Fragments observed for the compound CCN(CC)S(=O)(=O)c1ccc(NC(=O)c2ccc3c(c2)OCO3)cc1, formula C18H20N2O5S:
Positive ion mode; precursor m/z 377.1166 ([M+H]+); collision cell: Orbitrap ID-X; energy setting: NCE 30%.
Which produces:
72.081 / 18 (C4H10N+); 74.096 / 6 (C4H12N+); 149.023 / 100 (C8H5O3+); 240.065 / 17 (C14H10NO3+); 304.027 / 25 (C14H10NO5S+); 309.145 / 2
